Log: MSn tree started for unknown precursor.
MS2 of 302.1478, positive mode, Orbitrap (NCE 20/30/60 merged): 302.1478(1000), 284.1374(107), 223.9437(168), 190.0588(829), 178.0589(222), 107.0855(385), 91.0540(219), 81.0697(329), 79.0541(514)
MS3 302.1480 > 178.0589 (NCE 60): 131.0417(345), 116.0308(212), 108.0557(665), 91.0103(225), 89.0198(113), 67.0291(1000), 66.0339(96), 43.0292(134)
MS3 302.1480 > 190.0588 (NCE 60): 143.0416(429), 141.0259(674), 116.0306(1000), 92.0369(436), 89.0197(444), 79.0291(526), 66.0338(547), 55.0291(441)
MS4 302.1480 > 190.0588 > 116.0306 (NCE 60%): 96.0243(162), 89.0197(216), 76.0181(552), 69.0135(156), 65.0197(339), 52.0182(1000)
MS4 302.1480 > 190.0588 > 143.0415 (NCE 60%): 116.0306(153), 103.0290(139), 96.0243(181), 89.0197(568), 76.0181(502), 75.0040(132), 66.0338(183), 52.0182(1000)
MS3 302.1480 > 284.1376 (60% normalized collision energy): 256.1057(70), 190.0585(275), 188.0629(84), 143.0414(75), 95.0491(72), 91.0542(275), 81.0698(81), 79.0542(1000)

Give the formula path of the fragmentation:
C14H19F3N3O+ -(C8H12O)-> C6H7F3N3+
C14H19F3N3O+ -(C7H12O)-> C7H7F3N3+ -(CH2FN)-> C6H5F2N2+
C14H19F3N3O+ -(H2O)-> C14H17F3N3+
Adduct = [M+H]+
Formula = C14H18F3N3O
Smiles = Cc1cc(C(F)(F)F)nc(N2CCCC23CCOCC3)n1
